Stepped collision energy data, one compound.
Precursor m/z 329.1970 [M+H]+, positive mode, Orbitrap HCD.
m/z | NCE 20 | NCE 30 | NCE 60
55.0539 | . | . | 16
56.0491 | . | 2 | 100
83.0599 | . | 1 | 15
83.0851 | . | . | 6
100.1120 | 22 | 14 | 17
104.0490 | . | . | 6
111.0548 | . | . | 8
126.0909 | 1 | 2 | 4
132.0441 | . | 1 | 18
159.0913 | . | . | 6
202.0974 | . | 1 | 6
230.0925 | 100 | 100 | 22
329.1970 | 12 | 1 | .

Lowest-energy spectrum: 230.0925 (C12H12N3O2+) on top. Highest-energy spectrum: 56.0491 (C3H6N+) on top.
Which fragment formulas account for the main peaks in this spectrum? 230.0925 C12H12N3O2+, 100.1120 C6H14N+, 83.0599 C4H7N2+, 56.0491 C3H6N+, 55.0539 C4H7+
Anyone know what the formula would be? C18H24N4O2
Structure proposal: Cc1c(NC(=O)N2CCC(C)CC2)c(=O)n(-c2ccccc2)n1C
